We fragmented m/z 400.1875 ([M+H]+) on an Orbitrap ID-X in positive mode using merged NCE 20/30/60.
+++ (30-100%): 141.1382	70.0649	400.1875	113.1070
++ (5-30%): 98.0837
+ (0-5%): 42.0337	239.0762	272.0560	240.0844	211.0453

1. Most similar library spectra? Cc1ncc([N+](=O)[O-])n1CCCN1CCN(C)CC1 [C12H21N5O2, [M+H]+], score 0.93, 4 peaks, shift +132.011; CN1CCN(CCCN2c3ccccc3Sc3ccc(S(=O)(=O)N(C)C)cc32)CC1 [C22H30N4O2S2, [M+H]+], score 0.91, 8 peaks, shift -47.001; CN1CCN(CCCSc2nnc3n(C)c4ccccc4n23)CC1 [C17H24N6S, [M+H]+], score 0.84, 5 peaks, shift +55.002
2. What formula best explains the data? C22H29N3S2
3. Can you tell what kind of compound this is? Organoheterocyclic compounds > Benzothiazines > Phenothiazines
4. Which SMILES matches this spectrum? CCSc1ccc2c(c1)N(CCCN1CCN(C)CC1)c1ccccc1S2
5. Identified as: thiethylperazine
